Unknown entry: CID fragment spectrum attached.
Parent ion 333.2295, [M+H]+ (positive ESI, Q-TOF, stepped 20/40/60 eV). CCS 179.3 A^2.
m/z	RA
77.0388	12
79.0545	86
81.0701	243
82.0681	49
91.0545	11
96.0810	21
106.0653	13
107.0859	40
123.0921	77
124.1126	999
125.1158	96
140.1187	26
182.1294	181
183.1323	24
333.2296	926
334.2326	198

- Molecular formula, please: C18H28N4O2
- Proposed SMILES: Cc1nc(CC2CCCN(C(=O)C3CC4CCCCC4N3)C2)no1
